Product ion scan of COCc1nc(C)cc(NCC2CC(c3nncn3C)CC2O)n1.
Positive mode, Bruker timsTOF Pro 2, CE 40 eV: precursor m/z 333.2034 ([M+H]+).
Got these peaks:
tall (above 30% of base peak): 162.103 [C9H12N3+],166.098 [C8H12N3O+]
medium (5-30%): 154.098 [C7H12N3O+],160.087 [C9H10N3+],283.168 [C15H19N6+],315.194 [C16H23N6O+],333.204 [C16H25N6O2+]
Ion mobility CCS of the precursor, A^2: 178.4
